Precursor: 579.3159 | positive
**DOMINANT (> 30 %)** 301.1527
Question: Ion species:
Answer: [2M+H]+
Question: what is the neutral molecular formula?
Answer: C14H19N5O2
Question: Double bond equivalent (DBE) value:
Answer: 8
Question: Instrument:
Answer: Bruker timsTOF Pro 2
Question: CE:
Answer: 60 eV
Question: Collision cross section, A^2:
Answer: 248.7
